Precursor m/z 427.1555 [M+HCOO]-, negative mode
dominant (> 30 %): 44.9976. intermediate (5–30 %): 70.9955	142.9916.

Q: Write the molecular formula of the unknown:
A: C19H22N6OS
Q: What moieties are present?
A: amide; pyrrolidine; thiophene
Q: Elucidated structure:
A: Cc1ccsc1CCC(=O)N1CC2CN(c3ccc4nncn4n3)CC2C1
Q: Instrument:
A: Orbitrap ID-X
Q: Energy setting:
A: NCE 15
